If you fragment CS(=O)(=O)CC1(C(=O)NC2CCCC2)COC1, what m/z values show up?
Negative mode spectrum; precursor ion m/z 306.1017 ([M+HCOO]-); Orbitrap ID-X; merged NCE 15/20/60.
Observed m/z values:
44.998 ; intensité 33
63.962 ; intensité 21 "O2S-"
78.985 ; intensité 39 "CH3O2S-"
260.096 ; intensité 100 "C11H18NO4S-"
